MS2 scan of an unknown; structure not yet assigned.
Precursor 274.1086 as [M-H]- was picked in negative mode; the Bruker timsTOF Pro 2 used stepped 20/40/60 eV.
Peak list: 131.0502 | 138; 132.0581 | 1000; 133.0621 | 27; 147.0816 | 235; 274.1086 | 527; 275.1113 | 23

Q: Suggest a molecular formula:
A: C15H17NO4
Q: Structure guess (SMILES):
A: C1CC1N1C(=O)CC(C(=O)O)C1c1ccc(OC)cc1
